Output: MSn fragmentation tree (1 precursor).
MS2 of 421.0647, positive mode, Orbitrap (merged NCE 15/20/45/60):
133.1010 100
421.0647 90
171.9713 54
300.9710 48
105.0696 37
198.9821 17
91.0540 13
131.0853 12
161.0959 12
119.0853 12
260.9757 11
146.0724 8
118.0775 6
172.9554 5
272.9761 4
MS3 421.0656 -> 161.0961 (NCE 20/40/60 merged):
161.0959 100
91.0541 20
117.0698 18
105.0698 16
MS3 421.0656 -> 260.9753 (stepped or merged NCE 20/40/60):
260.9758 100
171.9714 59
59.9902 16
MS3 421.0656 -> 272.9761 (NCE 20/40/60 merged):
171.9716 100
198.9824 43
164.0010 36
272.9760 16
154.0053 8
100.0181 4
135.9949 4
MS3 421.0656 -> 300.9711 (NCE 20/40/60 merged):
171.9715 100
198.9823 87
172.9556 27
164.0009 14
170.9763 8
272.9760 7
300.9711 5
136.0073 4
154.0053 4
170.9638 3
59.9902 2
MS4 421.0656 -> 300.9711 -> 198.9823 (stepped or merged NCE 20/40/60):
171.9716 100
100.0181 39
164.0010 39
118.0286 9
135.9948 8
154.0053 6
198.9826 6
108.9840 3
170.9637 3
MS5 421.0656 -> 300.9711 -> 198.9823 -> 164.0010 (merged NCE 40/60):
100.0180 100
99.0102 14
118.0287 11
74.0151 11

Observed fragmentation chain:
C19H19Cl2N4OS+ -(C8H6Cl2N4S)-> C11H13O+
C19H19Cl2N4OS+ -(C11H12O)-> C8H7Cl2N4S+
C19H19Cl2N4OS+ -(C10H12O)-> C9H7Cl2N4S+
C19H19Cl2N4OS+ -(C9H12)-> C10H7Cl2N4OS+
{"adduct": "[M+H]+", "formula": "C19H18Cl2N4OS", "smiles": "c1(C)cc(C)c(C(=O)CSc2nnc(-c3ccc(Cl)cc3Cl)n2N)c(C)c1"}
